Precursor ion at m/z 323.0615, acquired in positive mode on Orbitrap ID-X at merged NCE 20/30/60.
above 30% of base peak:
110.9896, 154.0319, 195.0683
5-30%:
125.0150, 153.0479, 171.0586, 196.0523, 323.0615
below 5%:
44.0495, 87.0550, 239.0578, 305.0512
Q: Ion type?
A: [M+H]+
Q: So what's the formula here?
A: C15H15ClN2O2S
Q: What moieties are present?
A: amide, benzene ring, thiophene, aryl chloride
Q: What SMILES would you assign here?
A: c1(Cl)ccc(CC(=O)NCCNC(=O)c2cccs2)cc1
